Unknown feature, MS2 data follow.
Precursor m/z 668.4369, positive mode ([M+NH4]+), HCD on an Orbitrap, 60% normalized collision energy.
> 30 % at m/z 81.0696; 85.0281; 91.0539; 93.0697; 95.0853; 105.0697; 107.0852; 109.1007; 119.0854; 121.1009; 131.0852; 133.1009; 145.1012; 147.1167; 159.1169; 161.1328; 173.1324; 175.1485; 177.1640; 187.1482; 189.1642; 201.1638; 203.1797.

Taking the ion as [M+NH4]+, the neutral mass is 668.4369 - 18.0338 = 650.4031 Da.
The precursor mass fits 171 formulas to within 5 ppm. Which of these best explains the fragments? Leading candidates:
C32H54F4N4O5 +0.1 ppm, 100%
C36H58O10 +0.1 ppm, 100%
C39H61Cl2FO2 -0.3 ppm, 100%
C31H55N8O5P -0.4 ppm, 100%
C30H51FN10O5 +0.4 ppm, 100%
Tie-break: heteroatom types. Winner C36H58O10 (+0.1 ppm, RDBE 8); runner-up C32H54F4N4O5 needs more element kinds.
Fragment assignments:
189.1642 C14H21+, loss of C22H41NO10
159.1169 C12H15+, loss of C24H47NO10
145.1012 C11H13+, loss of C25H49NO10
121.1009 C9H13+, loss of C27H49NO10
119.0854 C9H11+, loss of C27H51NO10
105.0697 C8H9+, loss of C28H53NO10
95.0853 C7H11+, loss of C29H51NO10
NPClassifier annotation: Terpenoids > Triterpenoids > Oleanane triterpenoids
Natural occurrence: Combretum quadrangulare, Terminalia engleri, Terminalia chebula, among others
The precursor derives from Arjunglucoside II (C36H58O10), SMILES CC1(C)CCC2(C(=O)OC3OC(CO)C(O)C(O)C3O)CCC3(C)C(=CCC4C5(C)CC(O)C(O)C(C)(CO)C5CCC43C)C2C1.
Record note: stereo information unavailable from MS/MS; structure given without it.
